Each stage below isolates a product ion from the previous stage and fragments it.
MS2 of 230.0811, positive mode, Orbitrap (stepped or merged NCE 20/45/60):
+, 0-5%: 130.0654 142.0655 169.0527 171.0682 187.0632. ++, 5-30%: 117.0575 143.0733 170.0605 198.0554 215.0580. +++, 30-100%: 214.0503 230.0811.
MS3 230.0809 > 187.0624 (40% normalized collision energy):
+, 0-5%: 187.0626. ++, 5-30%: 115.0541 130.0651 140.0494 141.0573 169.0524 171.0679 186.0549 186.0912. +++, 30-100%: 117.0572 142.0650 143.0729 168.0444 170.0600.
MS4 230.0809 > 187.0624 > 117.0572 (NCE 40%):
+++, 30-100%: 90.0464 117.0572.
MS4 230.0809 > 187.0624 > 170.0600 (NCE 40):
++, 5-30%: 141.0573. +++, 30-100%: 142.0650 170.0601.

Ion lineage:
C13H12NO3+ -(C2H3O)-> C11H9NO2+ -(HO)-> C11H8NO+
adduct: [M+H]+
formula: C13H11NO3
smiles: COc1ccc(C(=O)O)cc1-c1ccccn1
